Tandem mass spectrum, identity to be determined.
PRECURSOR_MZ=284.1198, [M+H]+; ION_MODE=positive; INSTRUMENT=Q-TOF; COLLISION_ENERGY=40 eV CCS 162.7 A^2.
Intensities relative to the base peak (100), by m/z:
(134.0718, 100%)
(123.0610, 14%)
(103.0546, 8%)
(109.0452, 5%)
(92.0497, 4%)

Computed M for [M+H]+: 284.1198 - 1.0073 = 283.1125
Mass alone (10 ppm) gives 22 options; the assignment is C16H14FN3O, error +1.5 ppm, RDBE 11.
Candidate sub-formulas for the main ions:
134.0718 C7H8N3+, loss of C9H7FO
123.0610 C8H8F+, loss of C8H7N3O
109.0452 C7H6F+, loss of C9H9N3O; fluorobenzyl
103.0546 C8H7+, loss of C8H8FN3O
Fragment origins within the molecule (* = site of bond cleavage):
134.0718 *Nc1nc2ccccc2[nH]1
123.0610 *CCc1ccccc1F
109.0452 *Cc1ccccc1F
103.0546 *CCc1ccccc1*
Final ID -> O=C(CCc1ccccc1F)Nc1nc2ccccc2[nH]1 | C16H14FN3O
